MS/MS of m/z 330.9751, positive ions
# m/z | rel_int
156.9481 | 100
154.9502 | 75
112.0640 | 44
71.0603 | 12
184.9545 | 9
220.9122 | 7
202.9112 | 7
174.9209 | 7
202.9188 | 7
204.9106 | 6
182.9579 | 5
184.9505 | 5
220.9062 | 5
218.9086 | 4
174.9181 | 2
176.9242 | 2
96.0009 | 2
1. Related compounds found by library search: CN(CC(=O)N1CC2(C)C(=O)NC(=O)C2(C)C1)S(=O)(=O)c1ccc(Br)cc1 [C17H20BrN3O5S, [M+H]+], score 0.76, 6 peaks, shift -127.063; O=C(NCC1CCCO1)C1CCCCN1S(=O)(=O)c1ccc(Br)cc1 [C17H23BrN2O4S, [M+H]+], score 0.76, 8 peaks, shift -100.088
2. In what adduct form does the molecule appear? [M+H]+
3. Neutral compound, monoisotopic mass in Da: 329.9674
4. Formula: C11H11BrN2O3S
5. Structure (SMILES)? CCc1noc(CS(=O)(=O)c2ccc(Br)cc2)n1
6. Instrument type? Bruker timsTOF Pro 2
7. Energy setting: 40 eV
8. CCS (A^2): 164.1
